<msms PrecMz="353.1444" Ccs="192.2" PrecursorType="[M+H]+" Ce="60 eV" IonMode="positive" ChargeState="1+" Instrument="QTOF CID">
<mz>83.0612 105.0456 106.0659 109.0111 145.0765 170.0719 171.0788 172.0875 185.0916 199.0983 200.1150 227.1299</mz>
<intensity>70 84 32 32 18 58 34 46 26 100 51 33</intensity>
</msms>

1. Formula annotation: C19H20N4OS
2. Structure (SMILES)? Cc1cc(N2CC(C)OC(c3ccsc3)C2)nc(-c2cccnc2)n1
